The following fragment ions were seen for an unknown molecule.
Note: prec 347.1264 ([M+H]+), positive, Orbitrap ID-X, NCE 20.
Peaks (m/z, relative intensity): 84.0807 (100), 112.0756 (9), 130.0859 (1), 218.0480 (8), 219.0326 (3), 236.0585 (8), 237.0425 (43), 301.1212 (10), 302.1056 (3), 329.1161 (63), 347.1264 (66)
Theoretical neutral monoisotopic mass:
346.1197
Which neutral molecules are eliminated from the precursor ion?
H2O (water) to 329.1161
Composition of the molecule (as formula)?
C17H19ClN4O2
Unsaturation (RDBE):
10
Report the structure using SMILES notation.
Cc1cc(C(=O)NC2CCCCNC2=O)nn1-c1ccccc1Cl
Name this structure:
1-(2-chlorophenyl)-5-methyl-N-(2-oxoazepan-3-yl)-1H-pyrazole-3-carboxamide
